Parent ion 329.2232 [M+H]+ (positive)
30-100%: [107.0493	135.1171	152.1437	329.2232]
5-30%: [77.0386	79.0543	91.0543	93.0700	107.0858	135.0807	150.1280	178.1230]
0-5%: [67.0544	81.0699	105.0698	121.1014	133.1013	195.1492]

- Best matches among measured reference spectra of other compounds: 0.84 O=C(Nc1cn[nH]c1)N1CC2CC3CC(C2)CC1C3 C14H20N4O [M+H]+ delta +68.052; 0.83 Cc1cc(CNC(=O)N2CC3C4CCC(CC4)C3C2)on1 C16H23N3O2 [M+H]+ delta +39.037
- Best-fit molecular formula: C20H28N2O2
- Which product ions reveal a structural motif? 107.0493 = hydroxybenzyl; 91.0543 = benzyl/tropylium; 77.0386 = phenyl
- What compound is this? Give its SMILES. CC(Cc1ccc(O)cc1)NC(=O)N1CC2CC3CC(C2)CC1C3
- Compound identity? N-[1-(4-hydroxyphenyl)propan-2-yl]-4-azatricyclo[4.3.1.1,3,8]undecane-4-carboxamide
- Instrument: Bruker timsTOF Pro 2
- Which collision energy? 20/40/60 eV combined
- CCS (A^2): 180.5
